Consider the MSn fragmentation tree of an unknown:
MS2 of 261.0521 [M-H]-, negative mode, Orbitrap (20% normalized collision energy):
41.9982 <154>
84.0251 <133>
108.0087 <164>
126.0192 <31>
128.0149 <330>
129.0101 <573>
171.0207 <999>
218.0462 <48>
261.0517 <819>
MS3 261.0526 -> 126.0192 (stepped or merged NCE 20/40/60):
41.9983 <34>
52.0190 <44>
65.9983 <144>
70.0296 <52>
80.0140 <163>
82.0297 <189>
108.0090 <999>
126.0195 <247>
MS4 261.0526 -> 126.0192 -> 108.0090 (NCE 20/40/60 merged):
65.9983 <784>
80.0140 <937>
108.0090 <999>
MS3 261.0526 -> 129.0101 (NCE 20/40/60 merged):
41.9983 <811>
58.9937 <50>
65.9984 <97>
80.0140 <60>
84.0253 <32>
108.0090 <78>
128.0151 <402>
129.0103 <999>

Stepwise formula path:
C9H10FN2O6- -(C5H8O4)-> C4H2FN2O2-
Q: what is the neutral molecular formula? C9H11FN2O6. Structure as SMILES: O=c1[nH]c(=O)n(C2OC(CO)C(O)C2O)cc1F. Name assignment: 5-Fluorouridine.
